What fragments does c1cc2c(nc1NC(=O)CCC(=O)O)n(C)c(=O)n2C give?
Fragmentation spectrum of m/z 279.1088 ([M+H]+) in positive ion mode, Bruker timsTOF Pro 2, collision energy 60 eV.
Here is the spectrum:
                    M/Z  relative abundance [%]
-----------------------------------------------
                78.0344                       9
                80.0503                       4
                93.0453                     100
                94.0291                       4
                95.0612                       8
               105.0452                      12
               107.0603                       6
               119.0611                       6
               122.0722                       4
               134.0720                      16
               135.0680                      12
               147.0426                       8
               152.0826                       4
               160.0506                       5
               161.0588                      10
               162.0670                      63
               163.0650                      18
               164.0695                      11
               178.0859                       7
               179.0932                      11
